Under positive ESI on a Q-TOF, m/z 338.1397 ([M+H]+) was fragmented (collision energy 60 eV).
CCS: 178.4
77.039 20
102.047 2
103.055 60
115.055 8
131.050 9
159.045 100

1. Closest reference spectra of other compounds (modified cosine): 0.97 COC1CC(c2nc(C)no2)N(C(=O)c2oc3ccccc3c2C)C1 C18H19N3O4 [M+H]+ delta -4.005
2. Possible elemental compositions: C20H19NO4 (+3.0 ppm), C12H20F5NO4 (+3.5 ppm), C11H24N5O3PS (-3.9 ppm), C8H19F4N7OS (+4.8 ppm), C15H17F2N5O2 (-7.7 ppm); 55 CHNOPSFCl formulas within 10 ppm
3. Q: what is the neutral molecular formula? C20H19NO4
4. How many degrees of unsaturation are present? 12
5. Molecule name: 2-methyl-3-[(3-methyl-1-benzofuran-2-yl)formamido]-2-phenylpropanoic acid
6. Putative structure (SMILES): Cc1c(C(=O)NCC(C)(C(=O)O)c2ccccc2)oc2ccccc12
